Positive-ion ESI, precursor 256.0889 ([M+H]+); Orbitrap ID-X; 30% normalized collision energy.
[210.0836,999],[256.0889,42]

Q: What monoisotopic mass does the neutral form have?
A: 255.0819
Q: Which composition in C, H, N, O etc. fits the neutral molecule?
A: C11H11F2N3O2
Q: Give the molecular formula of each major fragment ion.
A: 210.0836 C10H10F2N3+
Q: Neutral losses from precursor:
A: CH2O2 (formic acid (or H2O + CO)) to 210.0836
Q: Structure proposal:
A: c1(C)nn(CC(=O)O)c2nc(C)cc(C(F)F)c12
